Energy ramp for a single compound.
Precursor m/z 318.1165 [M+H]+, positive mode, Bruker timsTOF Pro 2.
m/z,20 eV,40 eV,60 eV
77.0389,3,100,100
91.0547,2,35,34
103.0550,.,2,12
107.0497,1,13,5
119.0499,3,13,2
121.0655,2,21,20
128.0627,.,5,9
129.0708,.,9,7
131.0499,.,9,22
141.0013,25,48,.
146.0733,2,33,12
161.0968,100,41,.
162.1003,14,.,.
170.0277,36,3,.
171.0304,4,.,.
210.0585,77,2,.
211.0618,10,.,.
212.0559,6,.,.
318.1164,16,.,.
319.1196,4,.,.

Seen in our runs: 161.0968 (C11H13O+) tops the low-energy scan, 77.0389 (C6H5+) tops the high-energy scan.
formula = C17H19NO3S
smiles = COc1ccccc1C1CCN(S(=O)(=O)c2ccccc2)C1
